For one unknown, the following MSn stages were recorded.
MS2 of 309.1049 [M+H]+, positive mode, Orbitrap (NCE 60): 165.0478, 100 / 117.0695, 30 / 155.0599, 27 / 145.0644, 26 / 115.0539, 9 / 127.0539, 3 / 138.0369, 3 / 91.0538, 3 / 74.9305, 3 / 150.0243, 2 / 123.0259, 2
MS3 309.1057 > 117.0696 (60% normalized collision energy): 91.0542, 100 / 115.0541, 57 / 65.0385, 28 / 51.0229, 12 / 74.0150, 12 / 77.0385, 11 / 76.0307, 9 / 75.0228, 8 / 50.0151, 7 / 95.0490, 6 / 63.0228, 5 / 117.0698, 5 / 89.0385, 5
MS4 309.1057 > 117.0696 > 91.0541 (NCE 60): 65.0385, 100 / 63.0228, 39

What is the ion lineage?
C18H17N2OS+ -(C9H8N2OS)-> C9H9+ -(C2H2)-> C7H7+
Molecular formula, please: C18H16N2OS. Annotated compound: N-(6-Methyl-1,3-benzothiazol-2-yl)-2-phenylcyclopropanecarboxamide. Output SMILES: Cc1ccc2nc(NC(=O)C3CC3c3ccccc3)sc2c1.
